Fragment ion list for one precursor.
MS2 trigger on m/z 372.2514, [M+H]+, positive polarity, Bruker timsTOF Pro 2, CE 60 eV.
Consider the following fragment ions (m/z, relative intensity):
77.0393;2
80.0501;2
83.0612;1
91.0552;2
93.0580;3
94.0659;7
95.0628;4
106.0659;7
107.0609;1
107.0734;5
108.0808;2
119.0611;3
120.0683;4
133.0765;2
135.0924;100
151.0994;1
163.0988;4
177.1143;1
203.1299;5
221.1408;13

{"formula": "C19H29N7O", "smiles": "CN(C)c1cc(N2CC(O)CC2CNCc2c3c(nn2C)CCC3)ncn1"}
